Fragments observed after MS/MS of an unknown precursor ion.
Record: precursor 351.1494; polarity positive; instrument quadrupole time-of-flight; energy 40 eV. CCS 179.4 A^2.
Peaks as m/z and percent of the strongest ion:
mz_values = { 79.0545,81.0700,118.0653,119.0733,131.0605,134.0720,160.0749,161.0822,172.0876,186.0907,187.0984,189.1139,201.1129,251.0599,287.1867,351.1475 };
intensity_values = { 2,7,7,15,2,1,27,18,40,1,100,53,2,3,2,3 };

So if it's [M+H]+, the molecule itself is 351.1494 - 1.0073 = 350.1421 Da.
Of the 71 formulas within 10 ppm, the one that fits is C16H22N4O3S (+2.5 ppm, RDBE 8).
Explaining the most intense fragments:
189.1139 C10H13N4+, loss of C6H10O3S
187.0984 C10H11N4+, loss of C6H12O3S
172.0876 C10H10N3+, loss of C6H13NO3S
161.0822 C8H9N4+, loss of C8H14O3S
81.0700 C6H9+, loss of C10H14N4O3S
Putative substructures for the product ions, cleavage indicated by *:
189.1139 *Nc1ccccc1-c1nncn1CC
187.0984 *Nc1ccccc1-c1nncn1CC
172.0876 *c1ccccc1-c1nncn1CC
161.0822 *Nc1ccccc1-c1nncn1*
Spectrum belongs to N-[2-(4-ethyl-4H-1,2,4-triazol-3-yl)phenyl]-1-(oxan-2-yl)methanesulfonamide (C16H22N4O3S); structure given as CCn1cnnc1-c1ccccc1NS(=O)(=O)CC1CCCCO1.
